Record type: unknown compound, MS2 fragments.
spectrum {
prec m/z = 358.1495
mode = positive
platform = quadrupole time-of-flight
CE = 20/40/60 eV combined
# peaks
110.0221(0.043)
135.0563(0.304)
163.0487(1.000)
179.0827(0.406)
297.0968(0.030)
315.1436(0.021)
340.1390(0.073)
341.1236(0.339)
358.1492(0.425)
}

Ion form [M+H]+; neutral M computed as 358.1495 - 1.0073 = 357.1422.
Exam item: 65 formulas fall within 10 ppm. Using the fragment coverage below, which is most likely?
C12H28ClN5OS2 -0.4 ppm, 100%
C12H19F4N5O3 -0.5 ppm, 100%
C11H20N9O3P -1.3 ppm, 100%
C12H20ClN9O2 -1.8 ppm, 99%
C15H18F3N5O2 +2.7 ppm, 100%
The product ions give C15H18F3N5O2 and C12H19F4N5O3 the same support; formula: C15H18F3N5O2 (+2.7 ppm, RDBE 8).
Product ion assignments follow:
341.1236 C15H16F3N4O2+, loss of ammonia (H3N)
340.1390 C15H17F3N5O+, loss of water (H2O)
297.0968 C13H12F3N4O+, loss of C2H7NO
179.0827 C9H11N2O2+, loss of C6H8F3N3
163.0487 C6H6F3N2+, loss of C9H13N3O2
Bond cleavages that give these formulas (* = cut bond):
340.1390 *C(C)Cc1c(C(=O)NCc2cc(C(F)(F)F)n(C)n2)n[nH]c1C(*)C
179.0827 *C(=O)c1n[nH]c2c1CC(C)OC2C
163.0487 *Cc1cc(C(F)(F)F)n(C)n1
Assigned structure CC1Cc2c(C(=O)NCc3cc(C(F)(F)F)n(C)n3)n[nH]c2C(C)O1; molecular formula C15H18F3N5O2.
